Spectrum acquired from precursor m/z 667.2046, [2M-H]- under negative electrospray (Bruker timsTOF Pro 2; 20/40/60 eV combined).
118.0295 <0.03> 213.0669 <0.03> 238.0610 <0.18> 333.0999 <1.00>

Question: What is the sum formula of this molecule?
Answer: C18H14N4O3
Question: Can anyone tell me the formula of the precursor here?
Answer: C36H27N8O6-
Question: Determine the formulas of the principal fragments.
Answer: 333.0999 C18H13N4O3-, 238.0610 C13H8N3O2-, 213.0669 C12H9N2O2-
Question: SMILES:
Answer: c1(C(=O)Nc2ccc(C(=O)Nc3cccnc3)cc2)cc[nH]c(=O)c1
